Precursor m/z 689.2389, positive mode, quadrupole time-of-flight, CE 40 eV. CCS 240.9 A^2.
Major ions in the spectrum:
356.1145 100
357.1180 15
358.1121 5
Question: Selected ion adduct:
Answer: [2M+Na]+
Question: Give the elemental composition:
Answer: C17H20ClN3O2
